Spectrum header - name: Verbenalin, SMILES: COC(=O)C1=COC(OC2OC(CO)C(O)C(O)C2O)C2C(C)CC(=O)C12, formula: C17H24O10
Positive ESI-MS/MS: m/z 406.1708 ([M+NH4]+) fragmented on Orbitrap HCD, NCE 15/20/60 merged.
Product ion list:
m/z (Th) | int | assignment
389.145 | 116 | C17H25O10+
227.128 | 935 | C12H19O4+
227.092 | 757 | C11H15O5+
213.076 | 116 | C10H13O5+
209.117 | 256 | C12H17O3+
195.065 | 1000 | C10H11O4+
177.055 | 232 | C10H9O3+
149.059 | 143 | C9H9O2+
121.065 | 120 | C8H9O+
93.070 | 154 | C7H9+
85.028 | 123 | C4H5O2+
69.033 | 179 | C4H5O+
